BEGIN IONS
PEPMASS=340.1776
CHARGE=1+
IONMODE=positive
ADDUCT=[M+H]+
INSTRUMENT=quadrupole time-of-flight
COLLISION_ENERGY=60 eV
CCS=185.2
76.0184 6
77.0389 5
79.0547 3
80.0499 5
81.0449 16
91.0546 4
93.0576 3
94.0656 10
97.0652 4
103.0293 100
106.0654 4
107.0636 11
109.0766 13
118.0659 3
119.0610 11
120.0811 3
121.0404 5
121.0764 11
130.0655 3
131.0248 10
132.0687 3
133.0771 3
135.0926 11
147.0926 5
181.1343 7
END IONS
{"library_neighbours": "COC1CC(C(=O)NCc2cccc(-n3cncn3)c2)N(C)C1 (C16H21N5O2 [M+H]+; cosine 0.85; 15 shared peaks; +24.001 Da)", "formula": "C18H21N5O2", "rdbe": "11", "groups": "amide, nitrile, pyridine, pyrazole", "smiles": "CCn1nccc1C1OCCCC1CNC(=O)c1cc(C#N)ccn1"}
